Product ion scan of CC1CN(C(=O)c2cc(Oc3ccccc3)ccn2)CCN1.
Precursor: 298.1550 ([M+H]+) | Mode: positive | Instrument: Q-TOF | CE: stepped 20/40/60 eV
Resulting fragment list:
Ion m/z  Rel. Int. [%]  annotation
170.061  100  C11H8NO+
298.155  72  C17H20N3O2+
241.098  70  C14H13N2O2+
115.055  48
197.072  41  C12H9N2O+
280.145  25  C17H18N3O+
255.113  25  C15H15N2O2+
CCS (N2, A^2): 171.3
